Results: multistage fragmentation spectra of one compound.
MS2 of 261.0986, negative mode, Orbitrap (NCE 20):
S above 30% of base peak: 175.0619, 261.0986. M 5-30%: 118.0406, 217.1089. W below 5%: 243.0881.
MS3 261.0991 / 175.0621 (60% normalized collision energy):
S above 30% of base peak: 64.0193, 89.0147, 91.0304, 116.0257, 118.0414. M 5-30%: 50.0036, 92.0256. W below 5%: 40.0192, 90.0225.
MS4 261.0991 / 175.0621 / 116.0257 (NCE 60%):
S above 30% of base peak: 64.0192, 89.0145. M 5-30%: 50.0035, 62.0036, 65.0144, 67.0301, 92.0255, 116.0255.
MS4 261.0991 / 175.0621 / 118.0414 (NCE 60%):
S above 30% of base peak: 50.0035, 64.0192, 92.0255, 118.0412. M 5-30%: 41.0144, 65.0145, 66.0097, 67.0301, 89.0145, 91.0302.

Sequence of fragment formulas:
C12H13N4O3-, minus C4H6O2 gives C8H7N4O-, minus C2H5NO gives C6H2N3-
C12H13N4O3-, minus C4H6O2 gives C8H7N4O-, minus C2H3NO gives C6H4N3-
Q: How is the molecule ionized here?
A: [M-H]-
Q: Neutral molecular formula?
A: C12H14N4O3
Q: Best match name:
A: 4-[methyl(7H-pyrrolo[2,3-d]pyrimidine-4-carbonyl)amino]butanoic acid
Q: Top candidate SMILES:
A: CN(CCCC(=O)O)C(=O)c1ncnc2[nH]ccc12
